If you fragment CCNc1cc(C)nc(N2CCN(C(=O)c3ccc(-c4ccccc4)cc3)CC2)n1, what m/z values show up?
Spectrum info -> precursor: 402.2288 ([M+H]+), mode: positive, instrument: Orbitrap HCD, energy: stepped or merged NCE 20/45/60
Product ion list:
strong (>30%): 181.065 402.229
medium (5-30%): 152.062 153.070
weak (<5%): 171.080 179.129 220.156
